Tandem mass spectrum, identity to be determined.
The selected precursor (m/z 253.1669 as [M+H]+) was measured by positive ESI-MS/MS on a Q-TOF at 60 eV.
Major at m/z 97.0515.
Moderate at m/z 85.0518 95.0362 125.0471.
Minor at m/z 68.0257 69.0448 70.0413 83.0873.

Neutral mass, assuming [M+H]+: 253.1669 - 1.0073 = 252.1596 Da.
We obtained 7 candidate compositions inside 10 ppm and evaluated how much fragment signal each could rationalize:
C9H21FN4O3 -0.6 ppm, 80%
C10H25N2O3P -2.6 ppm, 98%
C12H20N4O2 +4.0 ppm, 100%
C7H21ClN8 +7.3 ppm, 12%
Parsimony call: C12H20N4O2 (+4.0 ppm, RDBE 5) beats C10H25N2O3P, which covers the fragments equally but needs more heteroatom kinds.
Here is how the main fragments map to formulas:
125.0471 C4H5N4O+, loss of C8H16O
97.0515 C3H5N4+, loss of C9H16O2
95.0362 C3H3N4+, loss of C9H18O2
85.0518 C2H5N4+, loss of C10H16O2
68.0257 C2H2N3+, loss of C10H19NO2
Structure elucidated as CCOCC(=O)Nc1ncn(C2CCCCC2)n1; its formula is C12H20N4O2.
